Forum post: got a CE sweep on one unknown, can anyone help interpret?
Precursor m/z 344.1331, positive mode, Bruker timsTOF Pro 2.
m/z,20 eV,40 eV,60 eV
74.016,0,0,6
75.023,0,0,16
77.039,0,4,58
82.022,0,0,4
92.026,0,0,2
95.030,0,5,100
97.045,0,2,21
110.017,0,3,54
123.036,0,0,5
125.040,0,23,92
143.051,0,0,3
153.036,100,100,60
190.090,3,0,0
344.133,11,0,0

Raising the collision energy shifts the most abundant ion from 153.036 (C8H6FO2+) to 95.030 (C6H4F+).
ADDUCT	[M+H]+
FORMULA	C16H22FNO4S
SMILES	Fc1ccc(C(=O)N(C)C2CCCCC2S(C)(=O)=O)cc1OC
NAME	4-fluoro-N-(2-methanesulfonylcyclohexyl)-3-methoxy-N-methylbenzamide
